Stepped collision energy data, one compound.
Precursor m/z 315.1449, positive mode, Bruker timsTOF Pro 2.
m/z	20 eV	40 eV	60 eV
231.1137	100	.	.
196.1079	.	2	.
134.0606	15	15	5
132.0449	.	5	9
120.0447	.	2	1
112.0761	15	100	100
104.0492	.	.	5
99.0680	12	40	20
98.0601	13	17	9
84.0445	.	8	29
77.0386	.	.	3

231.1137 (C13H15N2O2+) rules the low-energy spectrum, and 112.0761 (C6H10NO+) rules the high-energy one.
How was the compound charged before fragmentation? [M+H]+
Fragment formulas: 231.1137 C13H15N2O2+; 134.0606 C8H8NO+; 112.0761 C6H10NO+; 98.0601 C5H8NO+; 84.0445 C4H6NO+
Neutral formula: C16H18N4O3
Best-matching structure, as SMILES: Cc1noc(C2C(C)OCCN2Cc2nc3ccccc3o2)n1
